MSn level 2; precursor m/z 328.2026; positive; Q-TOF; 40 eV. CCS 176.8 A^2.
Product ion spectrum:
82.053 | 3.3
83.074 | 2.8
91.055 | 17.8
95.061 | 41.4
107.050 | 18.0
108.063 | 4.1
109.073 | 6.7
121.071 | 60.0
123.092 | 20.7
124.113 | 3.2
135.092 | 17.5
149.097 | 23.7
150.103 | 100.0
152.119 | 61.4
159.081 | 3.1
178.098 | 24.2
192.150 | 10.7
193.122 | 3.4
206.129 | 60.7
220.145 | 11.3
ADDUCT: [M+H]+
FORMULA: C19H25N3O2
SMILES: CCC(Oc1ccccc1C)C(=O)N1CCCC(c2ncc[nH]2)C1
NAME: 1-[3-(1H-imidazol-2-yl)piperidin-1-yl]-2-(2-methylphenoxy)butan-1-one
